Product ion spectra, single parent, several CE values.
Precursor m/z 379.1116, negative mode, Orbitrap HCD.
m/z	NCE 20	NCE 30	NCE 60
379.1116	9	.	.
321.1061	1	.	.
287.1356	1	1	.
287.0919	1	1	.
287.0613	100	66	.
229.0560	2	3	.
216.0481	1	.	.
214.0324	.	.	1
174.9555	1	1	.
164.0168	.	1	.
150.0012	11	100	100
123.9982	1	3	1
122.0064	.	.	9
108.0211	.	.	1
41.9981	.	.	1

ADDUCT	[M-H]-
FORMULA	C21H20N2O3S
SMILES	COc1ccc(OCC(=O)Nc2ccc(SCc3cccnc3)cc2)cc1
